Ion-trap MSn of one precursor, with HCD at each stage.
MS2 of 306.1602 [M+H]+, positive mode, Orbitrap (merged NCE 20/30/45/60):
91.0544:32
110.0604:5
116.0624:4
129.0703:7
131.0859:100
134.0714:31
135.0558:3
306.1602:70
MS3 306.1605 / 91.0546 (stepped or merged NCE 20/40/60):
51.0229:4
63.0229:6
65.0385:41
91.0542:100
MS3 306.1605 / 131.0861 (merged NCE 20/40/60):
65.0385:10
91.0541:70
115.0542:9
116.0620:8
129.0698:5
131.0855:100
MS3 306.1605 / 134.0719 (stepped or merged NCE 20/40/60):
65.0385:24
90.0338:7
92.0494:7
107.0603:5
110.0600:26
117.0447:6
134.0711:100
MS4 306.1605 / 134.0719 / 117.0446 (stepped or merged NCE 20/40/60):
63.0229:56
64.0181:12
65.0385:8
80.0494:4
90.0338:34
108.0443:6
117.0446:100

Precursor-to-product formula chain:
C19H20N3O+, minus C12H13N3O gives C7H7+
C19H20N3O+, minus C9H9N3O gives C10H11+
C19H20N3O+, minus C12H12O gives C7H8N3+, minus H3N gives C7H5N2+
- What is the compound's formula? C19H19N3O
- SMILES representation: c1cnc(-c2noc(CC3CCCc4ccccc43)n2)c(C)c1
